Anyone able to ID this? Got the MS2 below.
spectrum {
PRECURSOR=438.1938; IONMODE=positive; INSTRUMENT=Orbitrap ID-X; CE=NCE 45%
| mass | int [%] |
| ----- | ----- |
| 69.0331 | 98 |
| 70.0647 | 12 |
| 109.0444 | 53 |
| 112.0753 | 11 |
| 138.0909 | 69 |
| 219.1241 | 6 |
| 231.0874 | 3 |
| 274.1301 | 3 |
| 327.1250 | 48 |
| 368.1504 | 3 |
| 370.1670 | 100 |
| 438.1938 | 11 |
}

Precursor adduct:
[M+H]+
Q: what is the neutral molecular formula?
C23H24FN5O3
Top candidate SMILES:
Cn1c(=O)n(Cc2ccccc2F)c(=O)c2c(N3CCN(C(=O)C4CC4)CC3)ccnc21
